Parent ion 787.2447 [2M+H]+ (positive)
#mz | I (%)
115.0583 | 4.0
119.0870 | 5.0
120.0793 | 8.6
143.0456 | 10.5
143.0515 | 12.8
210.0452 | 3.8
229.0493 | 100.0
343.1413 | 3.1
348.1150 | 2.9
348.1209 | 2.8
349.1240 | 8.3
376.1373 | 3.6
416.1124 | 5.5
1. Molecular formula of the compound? C20H18F3NO4
2. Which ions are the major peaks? 229.0493 C13H9O4+; 120.0793 C8H10N+
3. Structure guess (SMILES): O=C(O)C(CNC(=O)C1CC1c1ccccc1OC(F)(F)F)c1ccccc1
4. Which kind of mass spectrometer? Bruker timsTOF Pro 2
5. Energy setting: 60 eV
6. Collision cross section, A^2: 255.9
